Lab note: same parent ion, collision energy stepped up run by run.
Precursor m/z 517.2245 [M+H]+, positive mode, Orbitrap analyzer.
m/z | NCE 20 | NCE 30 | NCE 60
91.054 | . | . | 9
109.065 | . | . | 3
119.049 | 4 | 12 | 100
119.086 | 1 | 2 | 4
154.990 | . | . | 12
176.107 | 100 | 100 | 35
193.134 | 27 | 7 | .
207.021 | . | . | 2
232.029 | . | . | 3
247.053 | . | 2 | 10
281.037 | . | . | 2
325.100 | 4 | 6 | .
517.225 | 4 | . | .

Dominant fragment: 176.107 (C11H14NO+) at low energy, 119.049 (C8H7O+) at high energy.
FRAGMENTS: 193.134 C11H17N2O+, 176.107 C11H14NO+, 119.049 C8H7O+
FORMULA: C31H33ClN2O3
SMILES: CC(C)C(c1oc2cc(Cl)ccc2c(=O)c1Cc1ccccc1)N(CCCN)C(=O)c1ccc(C)cc1
